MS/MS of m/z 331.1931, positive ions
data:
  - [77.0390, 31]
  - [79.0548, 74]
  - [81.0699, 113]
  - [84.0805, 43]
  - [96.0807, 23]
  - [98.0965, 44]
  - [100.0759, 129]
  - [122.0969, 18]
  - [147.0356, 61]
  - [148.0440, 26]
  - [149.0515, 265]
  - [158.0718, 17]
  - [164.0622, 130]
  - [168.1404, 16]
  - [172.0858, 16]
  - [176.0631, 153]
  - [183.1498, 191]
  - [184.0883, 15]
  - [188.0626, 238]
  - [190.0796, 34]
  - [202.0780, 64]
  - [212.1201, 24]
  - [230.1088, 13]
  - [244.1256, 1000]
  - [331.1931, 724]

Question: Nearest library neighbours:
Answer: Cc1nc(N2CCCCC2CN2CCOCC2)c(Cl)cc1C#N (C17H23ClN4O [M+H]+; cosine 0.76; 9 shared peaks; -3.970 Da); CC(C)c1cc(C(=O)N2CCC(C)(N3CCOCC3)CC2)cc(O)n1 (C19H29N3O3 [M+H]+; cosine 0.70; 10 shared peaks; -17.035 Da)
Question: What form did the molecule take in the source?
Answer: [M+H]+
Question: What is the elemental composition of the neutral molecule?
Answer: C18H23FN4O
Question: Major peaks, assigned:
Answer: 244.1256 C14H15FN3+, 188.0626 C10H7FN3+, 183.1498 C10H19N2O+, 176.0631 C9H7FN3+, 164.0622 C8H7FN3+, 149.0515 C8H6FN2+, 100.0759 C5H10NO+, 81.0699 C6H9+
Question: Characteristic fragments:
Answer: 100.0759 = methylene-morpholinium, 84.0805 = tetrahydropyridinium (piperidine type)
Question: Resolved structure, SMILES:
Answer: Fc1cccc2ncnc(N3CCCCC3CN3CCOCC3)c12
Question: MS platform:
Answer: Bruker timsTOF Pro 2
Question: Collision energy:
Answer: 20/40/60 eV combined
Question: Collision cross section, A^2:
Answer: 171.0
